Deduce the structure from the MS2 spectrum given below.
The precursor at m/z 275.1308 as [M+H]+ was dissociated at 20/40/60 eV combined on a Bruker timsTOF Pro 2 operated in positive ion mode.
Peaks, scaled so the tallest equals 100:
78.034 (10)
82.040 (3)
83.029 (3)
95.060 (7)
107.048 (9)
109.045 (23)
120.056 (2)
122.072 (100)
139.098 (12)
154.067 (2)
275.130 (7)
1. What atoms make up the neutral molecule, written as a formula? C14H15FN4O
2. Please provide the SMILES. O=C(Cc1ccc(F)cc1)NC1(c2nnc[nH]2)CCC1
